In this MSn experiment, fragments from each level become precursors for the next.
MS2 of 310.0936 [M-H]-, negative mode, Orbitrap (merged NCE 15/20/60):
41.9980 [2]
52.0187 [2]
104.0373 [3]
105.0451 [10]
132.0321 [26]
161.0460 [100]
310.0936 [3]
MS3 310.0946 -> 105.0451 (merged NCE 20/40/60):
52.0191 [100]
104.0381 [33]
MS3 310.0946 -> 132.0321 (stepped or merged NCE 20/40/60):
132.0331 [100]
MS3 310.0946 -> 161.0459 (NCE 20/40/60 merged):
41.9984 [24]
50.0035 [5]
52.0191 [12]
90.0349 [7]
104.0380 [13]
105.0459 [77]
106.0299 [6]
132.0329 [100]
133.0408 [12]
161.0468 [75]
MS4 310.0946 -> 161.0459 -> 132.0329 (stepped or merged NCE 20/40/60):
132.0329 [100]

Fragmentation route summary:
C15H12N5O3- -(C9H7N3O3)-> C6H5N2-
C15H12N5O3- -(C8H7NO2)-> C7H5N4O- -(HN2)-> C7H4N2O-
formula: C15H13N5O3
smiles: COc1ccc(NC(=O)Nc2ccc3[nH]nnc(=O)c3c2)cc1
